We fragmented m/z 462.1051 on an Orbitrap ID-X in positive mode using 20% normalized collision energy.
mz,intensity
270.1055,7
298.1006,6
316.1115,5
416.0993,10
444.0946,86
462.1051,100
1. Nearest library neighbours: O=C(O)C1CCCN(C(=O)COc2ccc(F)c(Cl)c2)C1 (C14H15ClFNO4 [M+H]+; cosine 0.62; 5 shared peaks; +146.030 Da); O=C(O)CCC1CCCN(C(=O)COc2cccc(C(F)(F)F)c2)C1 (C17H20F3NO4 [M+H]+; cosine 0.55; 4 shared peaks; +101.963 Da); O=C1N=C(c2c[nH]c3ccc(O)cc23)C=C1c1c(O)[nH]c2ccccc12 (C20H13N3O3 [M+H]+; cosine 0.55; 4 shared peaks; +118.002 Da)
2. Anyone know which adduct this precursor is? [M+H]+
3. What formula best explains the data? C22H21ClFN3O3S
4. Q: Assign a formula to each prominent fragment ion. 444.0946 C22H20ClFN3O2S+; 416.0993 C21H20ClFN3OS+; 316.1115 C16H18N3O2S+
5. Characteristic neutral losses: H2O (water) to 444.0946, CH2O2 (formic acid (or H2O + CO)) to 416.0993
6. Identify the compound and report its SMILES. O=C(O)C1(Cc2cccc(Nc3nccs3)n2)CCC(Oc2cccc(Cl)c2F)CC1
